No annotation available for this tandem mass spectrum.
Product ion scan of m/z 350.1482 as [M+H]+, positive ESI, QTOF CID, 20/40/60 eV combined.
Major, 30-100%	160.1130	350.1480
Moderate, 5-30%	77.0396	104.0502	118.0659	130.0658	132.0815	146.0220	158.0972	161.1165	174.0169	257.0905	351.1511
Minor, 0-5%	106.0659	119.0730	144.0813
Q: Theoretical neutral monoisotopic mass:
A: 349.1402
Q: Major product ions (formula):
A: 257.0905 C12H12F3N2O+; 174.0169 C7H3F3NO+; 146.0220 C6H3F3N+
Q: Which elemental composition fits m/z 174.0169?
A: C7H3F3NO+
Q: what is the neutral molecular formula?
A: C18H18F3N3O
Q: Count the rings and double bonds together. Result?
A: 10
Q: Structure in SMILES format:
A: O=C(NC1CCCN(c2ccccc2)C1)c1ccncc1C(F)(F)F
